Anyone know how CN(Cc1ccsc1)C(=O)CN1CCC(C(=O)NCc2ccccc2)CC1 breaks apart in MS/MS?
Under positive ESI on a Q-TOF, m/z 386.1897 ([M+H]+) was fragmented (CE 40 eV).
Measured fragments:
231.150 100 C14H19N2O+
126.092 40 C7H12NO+
96.082 16 C6H10N+
97.011 12 C5H5S+
91.055 11 C7H7+
124.077 9 C7H10NO+
188.108 8 C12H14NO+
202.123 5 C13H16NO+
279.117 4 C14H19N2O2S+
98.097 3 C6H12N+
153.103 2 C8H13N2O+
